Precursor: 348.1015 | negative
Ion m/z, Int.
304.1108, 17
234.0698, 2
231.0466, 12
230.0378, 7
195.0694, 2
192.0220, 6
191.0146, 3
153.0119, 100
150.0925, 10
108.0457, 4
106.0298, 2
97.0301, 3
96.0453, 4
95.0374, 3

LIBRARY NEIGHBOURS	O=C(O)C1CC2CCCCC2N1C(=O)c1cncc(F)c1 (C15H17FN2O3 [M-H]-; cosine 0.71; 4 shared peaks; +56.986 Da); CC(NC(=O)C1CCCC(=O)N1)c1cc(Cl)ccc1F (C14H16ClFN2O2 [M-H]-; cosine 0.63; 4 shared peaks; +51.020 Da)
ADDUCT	[M-H]-
FORMULA	C18H20ClNO4
FRAGMENTS	304.1108 C17H19ClNO2-; 230.0378 C13H9ClNO-; 153.0119 C8H6ClO-; 150.0925 C9H12NO-; 108.0457 C6H6NO-; 96.0453 C5H6NO-
GROUPS	carboxylic acid; tertiary amine; benzene ring; morpholine; furan; aryl chloride
SMILES	CC1(C)COC(c2cccc(Cl)c2)CN1Cc1ccc(C(=O)O)o1
NAME	5-{[2-(3-chlorophenyl)-5,5-dimethylmorpholin-4-yl]methyl}furan-2-carboxylic acid
INSTRUMENT	Bruker timsTOF Pro 2
COLLISION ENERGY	40 eV
CCS	186.7
